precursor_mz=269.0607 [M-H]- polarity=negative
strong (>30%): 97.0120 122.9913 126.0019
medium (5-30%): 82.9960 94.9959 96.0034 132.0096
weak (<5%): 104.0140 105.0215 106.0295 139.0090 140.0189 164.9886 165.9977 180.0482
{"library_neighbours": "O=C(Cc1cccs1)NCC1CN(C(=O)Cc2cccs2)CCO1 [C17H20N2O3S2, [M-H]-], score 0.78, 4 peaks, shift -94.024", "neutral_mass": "270.0674", "formula": "C11H14N2O4S", "fragments": "126.0019 C5H4NOS-; 122.9913 C6H3OS-; 97.0120 C5H5S-", "smiles": "CCCN(CC(=O)O)C(=O)c1ccc(C(N)=O)s1", "name": "2-[1-(5-carbamoylthiophen-2-yl)-N-propylformamido]acetic acid", "instrument": "Bruker timsTOF Pro 2", "collision_energy": "40 eV"}
